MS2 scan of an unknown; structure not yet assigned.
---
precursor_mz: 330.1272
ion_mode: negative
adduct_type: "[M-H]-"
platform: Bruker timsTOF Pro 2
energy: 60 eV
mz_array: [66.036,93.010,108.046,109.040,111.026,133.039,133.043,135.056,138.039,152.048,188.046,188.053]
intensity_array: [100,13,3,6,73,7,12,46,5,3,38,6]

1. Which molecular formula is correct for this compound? C17H18FN3O3
2. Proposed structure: COc1ccc(F)cc1C(C)NC(=O)c1cc(=O)[nH]c(C2CC2)n1
